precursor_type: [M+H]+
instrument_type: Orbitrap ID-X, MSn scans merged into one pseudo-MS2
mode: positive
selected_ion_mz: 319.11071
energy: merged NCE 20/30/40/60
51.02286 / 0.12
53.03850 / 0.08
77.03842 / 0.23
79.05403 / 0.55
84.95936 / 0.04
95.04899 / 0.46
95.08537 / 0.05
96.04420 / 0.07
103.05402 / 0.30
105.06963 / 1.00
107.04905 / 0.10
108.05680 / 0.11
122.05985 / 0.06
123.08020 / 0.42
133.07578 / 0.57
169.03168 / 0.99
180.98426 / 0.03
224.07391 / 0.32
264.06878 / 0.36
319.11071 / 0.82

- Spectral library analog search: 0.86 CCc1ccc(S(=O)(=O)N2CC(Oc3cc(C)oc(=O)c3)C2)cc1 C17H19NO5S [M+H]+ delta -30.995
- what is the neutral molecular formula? C16H18N2O3S
- Fragment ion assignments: 224.07391 C11H14NO2S+, 169.03168 C8H9O2S+, 133.07578 C8H9N2+, 105.06963 C8H9+, 103.05402 C8H7+
- Anyone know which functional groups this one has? sulfonamide, benzene ring, pyridine
- Can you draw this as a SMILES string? Cc1ccc(S(=O)(=O)N2CC(Oc3cccnc3)C2)cc1C
